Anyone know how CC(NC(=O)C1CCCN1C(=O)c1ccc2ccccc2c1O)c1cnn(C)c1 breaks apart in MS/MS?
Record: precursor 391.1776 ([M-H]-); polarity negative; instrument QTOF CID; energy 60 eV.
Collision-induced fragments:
[113.0717,1.00] = C5H9N2O-;[81.0464,0.83] = C4H5N2-;[168.0461,0.72] = C11H6NO-;[114.0553,0.42];[143.0503,0.32] = C10H7O-
[221.1409,0.22] = C11H17N4O-;[194.0610,0.22] = C13H8NO-;[193.1096,0.14] = C9H13N4O-;[107.0618,0.11] = C6H7N2-;[97.0774,0.09] = C5H9N2-
[124.0889,0.08] = C6H10N3-;[85.0410,0.08];[139.0868,0.07] = C7H11N2O-;[219.1251,0.07] = C11H15N4O-;[111.0556,0.07] = C5H7N2O-
[96.0456,0.05] = C5H6NO-
Ion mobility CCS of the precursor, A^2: 194.3
